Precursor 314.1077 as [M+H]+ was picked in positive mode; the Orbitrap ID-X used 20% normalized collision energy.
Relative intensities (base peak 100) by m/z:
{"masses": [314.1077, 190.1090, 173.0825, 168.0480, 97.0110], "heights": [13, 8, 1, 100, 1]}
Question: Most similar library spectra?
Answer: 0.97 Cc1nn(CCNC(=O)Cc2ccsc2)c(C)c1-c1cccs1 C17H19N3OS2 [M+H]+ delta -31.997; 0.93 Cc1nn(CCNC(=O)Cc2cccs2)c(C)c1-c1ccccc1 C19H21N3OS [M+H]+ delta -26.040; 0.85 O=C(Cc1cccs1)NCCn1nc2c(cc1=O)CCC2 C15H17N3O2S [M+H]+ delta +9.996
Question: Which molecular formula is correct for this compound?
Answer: C15H15N5OS
Question: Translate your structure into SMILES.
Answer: O=C(Cc1ccsc1)NCCn1ccc(-c2cnccn2)n1
